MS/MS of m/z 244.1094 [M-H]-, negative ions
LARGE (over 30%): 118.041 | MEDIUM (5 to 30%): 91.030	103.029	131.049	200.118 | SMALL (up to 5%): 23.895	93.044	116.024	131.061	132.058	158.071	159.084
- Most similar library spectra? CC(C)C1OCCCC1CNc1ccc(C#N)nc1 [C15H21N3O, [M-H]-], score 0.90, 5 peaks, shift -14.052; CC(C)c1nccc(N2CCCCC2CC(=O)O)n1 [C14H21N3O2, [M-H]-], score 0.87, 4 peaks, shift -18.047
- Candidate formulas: C13H15N3O2 (+1.0 ppm), C10H19ClF3N (+3.5 ppm), C8H16ClN7 (+4.5 ppm), C11H20NO3P (-5.7 ppm); 10 CHNOPSFCl formulas within 10 ppm
- Assigned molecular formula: C13H15N3O2
- Neutral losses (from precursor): CO2 (carbon dioxide) to 200.118
- Best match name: 1-(4-cyanopyridin-3-yl)-5-methylpiperidine-3-carboxylic acid
- Deduced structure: CC1CC(C(=O)O)CN(c2cnccc2C#N)C1
- Instrument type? Bruker timsTOF Pro 2
- Collision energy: 40 eV
